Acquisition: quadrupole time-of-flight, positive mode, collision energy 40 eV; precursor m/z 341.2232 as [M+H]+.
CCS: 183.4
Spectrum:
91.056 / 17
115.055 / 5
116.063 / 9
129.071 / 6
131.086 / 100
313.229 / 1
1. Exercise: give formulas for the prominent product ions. 131.086 C10H11+; 129.071 C10H9+; 116.063 C9H8+; 115.055 C9H7+; 91.056 C7H7+
2. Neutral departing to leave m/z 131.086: C11H18N2O2
3. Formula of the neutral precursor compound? C21H28N2O2
4. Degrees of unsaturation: 9
5. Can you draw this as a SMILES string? Cc1cccc(C2(C(=O)N3CCC(C(=O)N4CCCC4)CC3)CC2)c1
